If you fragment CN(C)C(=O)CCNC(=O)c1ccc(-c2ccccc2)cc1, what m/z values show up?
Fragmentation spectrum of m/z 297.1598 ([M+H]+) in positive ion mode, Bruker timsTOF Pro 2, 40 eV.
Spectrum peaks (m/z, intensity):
[
181.0654:1.000 = C13H9O+
180.0809:0.024 = C13H10N+
153.0704:0.382 = C12H9+
152.0627:0.123 = C12H8+
100.0758:0.050 = C5H10NO+
]
CCS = 178.2
